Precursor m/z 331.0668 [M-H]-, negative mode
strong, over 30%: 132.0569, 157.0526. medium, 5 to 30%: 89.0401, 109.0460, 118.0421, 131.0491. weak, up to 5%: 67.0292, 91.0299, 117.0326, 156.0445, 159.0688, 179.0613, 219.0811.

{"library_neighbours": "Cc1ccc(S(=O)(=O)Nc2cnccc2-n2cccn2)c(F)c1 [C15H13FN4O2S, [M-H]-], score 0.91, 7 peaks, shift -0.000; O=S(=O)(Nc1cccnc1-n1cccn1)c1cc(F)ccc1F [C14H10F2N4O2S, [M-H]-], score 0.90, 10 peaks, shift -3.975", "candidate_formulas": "C15H13FN4O2S (-0.7 ppm), C15H22ClO2PS (-7.8 ppm), C12H17ClN4O3S (+9.3 ppm), C14H14F2O7 (+10.0 ppm); 91 CHNOPSFCl formulas within 10 ppm", "formula": "C15H13FN4O2S", "smiles": "n1(-c2ncccc2NS(=O)(=O)c2cc(C)ccc2F)cccn1", "instrument": "Bruker timsTOF Pro 2", "collision_energy": "60 eV", "ccs": "170.6"}
